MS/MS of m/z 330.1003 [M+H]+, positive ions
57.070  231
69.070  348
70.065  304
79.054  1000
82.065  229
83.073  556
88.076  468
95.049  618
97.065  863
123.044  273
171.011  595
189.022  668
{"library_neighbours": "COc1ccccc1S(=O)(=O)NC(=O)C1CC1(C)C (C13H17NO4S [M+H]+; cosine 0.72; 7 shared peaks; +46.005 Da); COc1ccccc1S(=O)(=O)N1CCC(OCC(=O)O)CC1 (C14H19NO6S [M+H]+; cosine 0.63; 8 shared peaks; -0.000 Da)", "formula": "C14H19NO6S", "instrument": "Orbitrap ID-X", "collision_energy": "NCE 45"}
